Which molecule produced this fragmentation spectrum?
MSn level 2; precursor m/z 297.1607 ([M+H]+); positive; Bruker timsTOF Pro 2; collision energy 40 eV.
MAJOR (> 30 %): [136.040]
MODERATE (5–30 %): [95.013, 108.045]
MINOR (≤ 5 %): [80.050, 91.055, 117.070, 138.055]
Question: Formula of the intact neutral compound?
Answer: C18H20N2O2
Question: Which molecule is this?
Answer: 2-methoxy-5-(4-phenylpiperidine-1-carbonyl)pyridine
Question: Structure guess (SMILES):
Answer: COc1ccc(C(=O)N2CCC(c3ccccc3)CC2)cn1
